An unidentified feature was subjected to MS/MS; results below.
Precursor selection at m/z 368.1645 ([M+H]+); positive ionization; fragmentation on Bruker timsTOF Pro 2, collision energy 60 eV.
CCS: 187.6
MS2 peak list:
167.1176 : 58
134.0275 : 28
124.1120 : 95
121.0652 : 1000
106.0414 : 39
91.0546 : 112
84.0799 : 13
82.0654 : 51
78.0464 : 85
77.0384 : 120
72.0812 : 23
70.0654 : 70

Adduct [M+H]+ -> M = 368.1645 - 1.0073 = 367.1572 Da
Neutral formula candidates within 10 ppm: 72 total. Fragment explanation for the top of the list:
C10H25N9O2S2 -0.1 ppm, 100%
C15H19F2N7O2 +1.1 ppm, 100%
C17H25N3O4S +1.8 ppm, 100%
Candidates C17H25N3O4S and C10H25N9O2S2 share identical fragment coverage; final call C17H25N3O4S (+1.8 ppm, RDBE 7).
Annotated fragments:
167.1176 C9H15N2O+, loss of C8H11NO3S
121.0652 C8H9O+, loss of C9H17N3O3S; methoxybenzyl
91.0546 C7H7+, loss of C10H19N3O4S; benzyl/tropylium
82.0654 C5H8N+, loss of C12H18N2O4S
78.0464 C6H6+, loss of C11H20N3O4S
77.0384 C6H5+, loss of C11H21N3O4S; phenyl
70.0654 C4H8N+, loss of C13H18N2O4S; pyrrolinium (proline/pyrrolidine immonium)
Substructure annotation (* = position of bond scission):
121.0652 *Cc1ccc(OC)cc1
91.0546 *Cc1ccc(*)cc1
78.0464 *c1ccc(*)cc1
77.0384 *c1ccc(*)cc1
Pretty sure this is COc1ccc(CNC(=O)N2CCC(S(=O)(=O)N3CCCC3)C2)cc1 - formula checks out as C17H25N3O4S.
